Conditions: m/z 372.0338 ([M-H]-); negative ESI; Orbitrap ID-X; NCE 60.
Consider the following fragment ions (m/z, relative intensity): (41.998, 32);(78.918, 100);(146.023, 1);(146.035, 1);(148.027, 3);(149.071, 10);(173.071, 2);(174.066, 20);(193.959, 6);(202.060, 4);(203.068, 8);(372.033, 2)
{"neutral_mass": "373.0426", "formula": "C17H16BrN3O2", "groups": "benzene ring, pyrazole, pyrimidine, aryl bromide", "smiles": "O=c1[nH]n2c(=O)c3c([nH]c2c1Cc1cccc(Br)c1)CCCC3"}
